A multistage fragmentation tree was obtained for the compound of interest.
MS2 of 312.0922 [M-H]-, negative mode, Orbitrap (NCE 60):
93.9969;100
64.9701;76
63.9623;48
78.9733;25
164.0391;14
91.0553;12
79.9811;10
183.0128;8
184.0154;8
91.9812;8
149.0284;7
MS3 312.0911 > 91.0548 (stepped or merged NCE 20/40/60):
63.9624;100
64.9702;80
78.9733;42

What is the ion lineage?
C14H18NO5S- -(C7H11NO5S)-> C7H7-
{"formula": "C14H19NO5S", "smiles": "O=C(O)c1ccc(CCNS(=O)(=O)CC2CCCO2)cc1"}
